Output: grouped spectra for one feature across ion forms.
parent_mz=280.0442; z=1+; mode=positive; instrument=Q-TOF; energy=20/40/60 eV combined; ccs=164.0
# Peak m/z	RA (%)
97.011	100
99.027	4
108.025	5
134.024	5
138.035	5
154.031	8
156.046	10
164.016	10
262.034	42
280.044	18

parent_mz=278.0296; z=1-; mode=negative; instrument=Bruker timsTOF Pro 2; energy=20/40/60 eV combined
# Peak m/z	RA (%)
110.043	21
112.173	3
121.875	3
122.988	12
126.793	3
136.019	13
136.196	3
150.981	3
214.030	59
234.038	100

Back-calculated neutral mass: 279.0369 from 280.0442 as [M+H]+, 279.0369 from 278.0296 as [M-H]-.
Which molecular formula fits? C13H10FNO3S. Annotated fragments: from the [M+H]+ precursor, 262.034 C13H9FNO2S+; 156.046 C7H7FNO2+; 154.031 C7H5FNO2+; 138.035 C7H5FNO+; 134.024 C7H4NO2+. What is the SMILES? O=C(Cc1ccsc1)Nc1ccc(F)c(C(=O)O)c1.
